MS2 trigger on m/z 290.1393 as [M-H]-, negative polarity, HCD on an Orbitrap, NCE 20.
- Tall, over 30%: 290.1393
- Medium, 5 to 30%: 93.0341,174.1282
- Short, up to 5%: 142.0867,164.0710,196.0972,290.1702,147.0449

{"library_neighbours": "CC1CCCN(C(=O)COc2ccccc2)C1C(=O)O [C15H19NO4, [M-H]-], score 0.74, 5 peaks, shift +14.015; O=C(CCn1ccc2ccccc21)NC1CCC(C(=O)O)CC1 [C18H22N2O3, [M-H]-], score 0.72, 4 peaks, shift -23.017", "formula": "C16H21NO4", "smiles": "CC(Oc1ccccc1)C(=O)N1CCC(CC(=O)O)CC1"}
